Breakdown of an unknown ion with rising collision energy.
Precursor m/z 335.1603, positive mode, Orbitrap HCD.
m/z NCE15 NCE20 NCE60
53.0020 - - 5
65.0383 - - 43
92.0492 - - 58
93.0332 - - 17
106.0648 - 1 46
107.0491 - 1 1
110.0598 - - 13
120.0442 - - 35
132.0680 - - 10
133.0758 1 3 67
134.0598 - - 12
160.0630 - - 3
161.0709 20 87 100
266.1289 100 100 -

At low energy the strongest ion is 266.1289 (C16H16N3O+), but at high energy 161.0709 (C9H9N2O+) outgrows it.
1. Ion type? [M+H]+
2. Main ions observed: 266.1289 C16H16N3O+; 161.0709 C9H9N2O+; 134.0598 C8H8NO+; 133.0758 C8H9N2+; 120.0442 C7H6NO+; 106.0648 C7H8N+; 92.0492 C6H6N+
3. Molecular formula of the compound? C18H18N6O
4. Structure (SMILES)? Cc1ncc(C(=O)Nc2ccc(Cn3cncn3)cc2)c(C2CC2)n1
